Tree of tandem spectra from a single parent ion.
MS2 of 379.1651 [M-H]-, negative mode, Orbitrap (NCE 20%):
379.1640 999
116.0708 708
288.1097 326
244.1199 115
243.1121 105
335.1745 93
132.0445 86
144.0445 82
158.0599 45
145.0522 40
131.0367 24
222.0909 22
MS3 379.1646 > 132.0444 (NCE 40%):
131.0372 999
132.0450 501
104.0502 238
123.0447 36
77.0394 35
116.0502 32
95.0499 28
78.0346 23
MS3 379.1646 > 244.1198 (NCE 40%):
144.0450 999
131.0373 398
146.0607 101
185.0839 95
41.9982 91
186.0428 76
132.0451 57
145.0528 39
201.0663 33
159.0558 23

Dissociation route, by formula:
C22H23N2O4- -(C8H7O2)-> C14H16N2O2-
Candidate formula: C22H24N2O4. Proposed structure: O(Cc1ccccc1)c1ccc2ccn(CC(=O)NC(C(=O)O)C(C)C)c2c1.
